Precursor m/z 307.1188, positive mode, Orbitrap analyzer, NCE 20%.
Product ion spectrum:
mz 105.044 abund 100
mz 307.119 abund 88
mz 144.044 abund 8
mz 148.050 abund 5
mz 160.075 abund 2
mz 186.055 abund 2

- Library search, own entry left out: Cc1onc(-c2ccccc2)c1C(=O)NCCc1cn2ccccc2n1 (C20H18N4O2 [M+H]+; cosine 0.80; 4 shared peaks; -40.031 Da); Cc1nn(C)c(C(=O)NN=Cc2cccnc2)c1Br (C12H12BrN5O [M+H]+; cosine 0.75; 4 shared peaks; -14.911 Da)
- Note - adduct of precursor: [M+H]+
- Formula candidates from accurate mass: C17H14N4O2 (-0.5 ppm), C8H16FN8O2P (-0.9 ppm), C14H18ClF3N2 (+1.5 ppm), C10H14N10S (-2.7 ppm); 25 CHNOPSFCl formulas within 5 ppm
- Anyone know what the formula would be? C17H14N4O2
- What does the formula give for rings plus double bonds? 13
- Please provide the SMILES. Cc1onc(-c2ccccc2)c1C(=O)NN=Cc1ccncc1
- Library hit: 5-methyl-3-phenyl-N'-(4-pyridinylmethylene)-4-isoxazolecarbohydrazide
